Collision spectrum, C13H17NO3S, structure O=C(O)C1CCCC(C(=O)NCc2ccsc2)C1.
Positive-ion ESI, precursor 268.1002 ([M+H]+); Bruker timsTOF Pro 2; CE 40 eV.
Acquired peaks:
strong (>30%): 97.011
medium (5-30%): 81.070 99.007
CCS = 161.3
